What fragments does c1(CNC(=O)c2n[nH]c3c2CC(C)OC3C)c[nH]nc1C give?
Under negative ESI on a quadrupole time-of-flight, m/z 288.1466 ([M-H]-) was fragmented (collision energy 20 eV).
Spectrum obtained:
107.0633 : 0.02 C6H7N2-; 150.0667 : 0.15 C7H8N3O-; 151.0864 : 0.04 C8H11N2O-; 194.0926 : 1.00 C9H12N3O2-; 244.1204 : 0.32 C12H14N5O-
288.1465 : 0.89 C14H18N5O2-
